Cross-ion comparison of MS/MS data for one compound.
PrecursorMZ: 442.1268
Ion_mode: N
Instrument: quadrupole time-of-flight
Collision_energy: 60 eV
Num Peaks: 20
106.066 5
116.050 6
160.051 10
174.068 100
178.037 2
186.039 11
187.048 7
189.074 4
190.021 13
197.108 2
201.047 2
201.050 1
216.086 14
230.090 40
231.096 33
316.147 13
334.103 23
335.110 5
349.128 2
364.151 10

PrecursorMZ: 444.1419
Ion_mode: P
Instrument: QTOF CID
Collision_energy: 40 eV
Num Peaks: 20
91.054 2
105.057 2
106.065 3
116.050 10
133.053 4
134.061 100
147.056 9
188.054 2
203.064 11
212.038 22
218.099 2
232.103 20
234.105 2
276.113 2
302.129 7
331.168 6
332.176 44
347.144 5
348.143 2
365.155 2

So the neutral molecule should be 443.1341 from 442.1268 as [M-H]-, 443.1346 from 444.1419 as [M+H]+.
FORMULA	C22H25N3O3S2
FRAGMENTS	from the [M+H]+ precursor, 212.038 C9H10NO3S+; 203.064 C11H11N2S+; 147.056 C8H7N2O+; 134.061 C8H8NO+; 116.050 C8H6N+
SMILES	c1(-c2ccc(C(C)CC)cc2)csc(NC(=O)c2ccccc2N(C)S(C)(=O)=O)n1
